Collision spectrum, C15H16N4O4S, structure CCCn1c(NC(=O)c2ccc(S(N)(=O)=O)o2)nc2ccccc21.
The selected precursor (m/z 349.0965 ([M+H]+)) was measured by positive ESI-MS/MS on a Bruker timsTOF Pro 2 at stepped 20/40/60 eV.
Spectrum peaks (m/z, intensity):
111.008: 0.11; 135.056: 0.06; 160.051: 0.14 "C8H6N3O+"; 170.072: 0.10 "C10H8N3+"; 173.986: 0.27 "C5H4NO4S+"; 198.067: 0.07 "C11H8N3O+"; 307.050: 0.12 "C12H11N4O4S+"; 349.097: 1.00 "C15H17N4O4S+"
Collision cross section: 179.9
